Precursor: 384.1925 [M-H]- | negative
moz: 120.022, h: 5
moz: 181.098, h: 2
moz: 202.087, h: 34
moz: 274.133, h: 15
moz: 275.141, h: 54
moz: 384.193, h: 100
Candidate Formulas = C21H27N3O4 (-1.0 ppm), C17H31F3NO3P (+1.1 ppm), C22H28FN3S (+2.5 ppm), C20H32ClNO4 (-5.7 ppm), C21H27F4NO (-8.1 ppm); 61 CHNOPSFCl formulas within 10 ppm
Formula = C21H27N3O4
Fragments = 275.141 C15H19N2O3-; 202.087 C12H12NO2-
Smiles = CCNC(=O)C1(NC(=O)c2ccc(OCc3c(C)noc3C)cc2)CCCC1
Name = 4-[(3,5-dimethyl-1,2-oxazol-4-yl)methoxy]-N-[1-(ethylcarbamoyl)cyclopentyl]benzamide
Instrument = Bruker timsTOF Pro 2
Collision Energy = 20 eV
Ccs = 206.5
